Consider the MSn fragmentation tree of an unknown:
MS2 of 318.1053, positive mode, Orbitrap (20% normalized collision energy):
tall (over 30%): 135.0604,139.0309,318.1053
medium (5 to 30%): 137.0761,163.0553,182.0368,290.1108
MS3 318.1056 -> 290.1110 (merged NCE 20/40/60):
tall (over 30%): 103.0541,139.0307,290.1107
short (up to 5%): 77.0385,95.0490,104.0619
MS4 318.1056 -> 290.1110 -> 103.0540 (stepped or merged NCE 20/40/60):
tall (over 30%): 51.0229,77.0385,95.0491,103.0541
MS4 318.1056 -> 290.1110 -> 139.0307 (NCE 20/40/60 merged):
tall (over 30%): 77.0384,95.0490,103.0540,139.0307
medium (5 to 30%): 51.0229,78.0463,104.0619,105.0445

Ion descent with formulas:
C18H18ClFNO+ -(CO)-> C17H18ClFN+ -(C9H11ClFN)-> C8H7+
C18H18ClFNO+ -(CO)-> C17H18ClFN+ -(C9H10FN)-> C8H8Cl+
ADDUCT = [M+H]+
FORMULA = C18H17ClFNO
SMILES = C(CNC(=O)C1(c2ccc(F)cc2)CC1)c1ccc(Cl)cc1
